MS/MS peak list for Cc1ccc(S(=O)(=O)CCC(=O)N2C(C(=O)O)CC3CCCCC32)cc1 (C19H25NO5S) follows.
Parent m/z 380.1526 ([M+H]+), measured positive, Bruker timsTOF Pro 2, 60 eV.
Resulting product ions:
[67.0544,9]; [74.0236,5]; [77.0388,17]; [79.0543,6]; [81.0700,15]
[91.0545,19]; [95.0493,3]; [107.0855,5]; [111.0267,30]; [124.1123,68]
[139.0216,100]; [141.0188,6]
Collision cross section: 190.8
